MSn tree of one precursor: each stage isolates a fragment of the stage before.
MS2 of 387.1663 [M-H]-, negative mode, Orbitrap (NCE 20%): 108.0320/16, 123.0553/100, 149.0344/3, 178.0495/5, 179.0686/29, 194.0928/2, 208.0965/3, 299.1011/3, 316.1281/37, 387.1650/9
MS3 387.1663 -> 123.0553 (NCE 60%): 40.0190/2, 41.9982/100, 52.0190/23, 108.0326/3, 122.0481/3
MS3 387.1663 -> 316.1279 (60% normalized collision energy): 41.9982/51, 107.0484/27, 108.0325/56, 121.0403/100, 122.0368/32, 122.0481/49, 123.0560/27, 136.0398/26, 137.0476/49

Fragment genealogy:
C19H23N4O5- -(C3H5NO)-> C16H18N3O4-
FORMULA	C19H24N4O5
SMILES	CCNC(=O)Nc1ccc(OCC(=O)NCc2cc(OC)cc(OC)c2)nc1
NAME	N-[(3,5-DIMETHOXYPHENYL)METHYL]-2-({5-[(ETHYLCARBAMOYL)AMINO]PYRIDIN-2-YL}OXY)ACETAMIDE
